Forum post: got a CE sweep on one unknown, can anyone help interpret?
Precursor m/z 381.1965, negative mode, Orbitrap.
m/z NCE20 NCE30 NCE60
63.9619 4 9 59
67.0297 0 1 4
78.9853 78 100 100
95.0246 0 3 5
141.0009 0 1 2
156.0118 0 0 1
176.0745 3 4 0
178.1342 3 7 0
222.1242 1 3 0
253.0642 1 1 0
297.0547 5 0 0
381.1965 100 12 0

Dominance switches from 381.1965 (C18H29N4O3S-) to 78.9853 (CH3O2S-) across the collision energy range.
Ion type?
[M-H]-
Identify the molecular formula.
C18H30N4O3S
Suggested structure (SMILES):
Cn1cc(NC(=O)N2CCCC(CS(C)(=O)=O)C2)c(C2CCCCC2)n1
